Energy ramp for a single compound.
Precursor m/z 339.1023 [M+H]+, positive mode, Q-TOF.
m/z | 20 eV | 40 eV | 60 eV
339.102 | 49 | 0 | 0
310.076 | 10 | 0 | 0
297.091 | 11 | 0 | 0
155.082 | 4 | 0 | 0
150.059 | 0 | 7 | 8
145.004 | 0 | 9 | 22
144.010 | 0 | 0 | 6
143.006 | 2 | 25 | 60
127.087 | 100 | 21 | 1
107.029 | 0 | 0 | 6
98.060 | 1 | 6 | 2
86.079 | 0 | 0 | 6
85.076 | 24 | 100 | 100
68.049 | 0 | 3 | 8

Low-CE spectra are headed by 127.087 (C6H11N2O+); high-CE spectra are headed by 85.076 (C4H9N2+).
formula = C15H16ClFN4O2
smiles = CC(=O)N1CCC(N)(c2nc(Cc3cccc(Cl)c3F)no2)C1
